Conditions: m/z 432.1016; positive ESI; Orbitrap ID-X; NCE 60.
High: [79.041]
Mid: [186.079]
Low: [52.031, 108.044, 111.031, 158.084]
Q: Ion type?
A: [M+H]+
Q: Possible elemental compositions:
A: C23H17N3O4S (+0.8 ppm), C18H12F3N7O3 (-2.4 ppm), C11H18ClF3N9O2P (-4.3 ppm), C12H18Cl2F3N9O (-4.7 ppm); 127 CHNOPSFCl formulas within 5 ppm
Q: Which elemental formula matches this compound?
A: C23H17N3O4S
Q: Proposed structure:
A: CN1C(=O)c2cccc3c(S(=O)(=O)Nc4ccc(Oc5ccncc5)cc4)ccc1c23
